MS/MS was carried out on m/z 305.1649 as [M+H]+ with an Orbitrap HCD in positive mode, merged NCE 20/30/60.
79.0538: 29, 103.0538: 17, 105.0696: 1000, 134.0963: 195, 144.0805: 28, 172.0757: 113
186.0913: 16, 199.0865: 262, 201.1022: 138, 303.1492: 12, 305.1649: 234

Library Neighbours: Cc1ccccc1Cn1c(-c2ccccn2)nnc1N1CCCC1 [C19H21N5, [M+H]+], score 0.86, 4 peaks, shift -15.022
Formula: C20H20N2O
Precursor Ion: C20H21N2O+
Fragments: 199.0865 C12H11N2O+; 134.0963 C9H12N+; 105.0696 C8H9+
Smiles: C1Cc2[nH]c3ccccc3c(=O)c2CN1Cc1ccc(C)cc1
